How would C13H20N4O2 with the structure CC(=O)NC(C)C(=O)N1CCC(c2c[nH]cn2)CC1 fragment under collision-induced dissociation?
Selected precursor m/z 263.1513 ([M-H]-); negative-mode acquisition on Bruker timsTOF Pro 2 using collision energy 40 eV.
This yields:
150.103:100[C8H12N3-] 121.076:43[C7H9N2-] 106.053:23[C6H6N2-] 93.045:5[C5H5N2-] 148.089:5[C8H10N3-] 131.063:4[C8H7N2-] 87.057:3[C3H7N2O-] 129.066:3[C5H9N2O2-]
